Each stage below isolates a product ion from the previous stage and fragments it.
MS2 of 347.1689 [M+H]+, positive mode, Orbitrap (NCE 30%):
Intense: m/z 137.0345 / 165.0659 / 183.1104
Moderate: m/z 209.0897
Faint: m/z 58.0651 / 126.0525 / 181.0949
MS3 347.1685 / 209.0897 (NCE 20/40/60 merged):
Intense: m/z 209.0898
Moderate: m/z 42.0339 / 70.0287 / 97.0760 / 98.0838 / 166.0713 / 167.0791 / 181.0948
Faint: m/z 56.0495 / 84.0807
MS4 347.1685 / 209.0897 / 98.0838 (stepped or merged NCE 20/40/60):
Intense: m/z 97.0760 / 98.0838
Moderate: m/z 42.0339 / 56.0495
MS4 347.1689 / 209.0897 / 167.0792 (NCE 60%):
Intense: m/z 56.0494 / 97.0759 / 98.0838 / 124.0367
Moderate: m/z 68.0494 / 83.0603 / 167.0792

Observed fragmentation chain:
C15H22F3N4O2+, minus C7H10N2O gives C8H12F3N2O+, minus C3H2F3O gives C5H10N2+
C15H22F3N4O2+, minus C7H10N2O gives C8H12F3N2O+, minus C2H2O gives C6H10F3N2+
Question: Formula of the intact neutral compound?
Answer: C15H21F3N4O2
Question: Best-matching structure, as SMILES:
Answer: c1(NC(=O)N2CCN(CC(F)(F)F)C(C)C2)cccnc1OCC
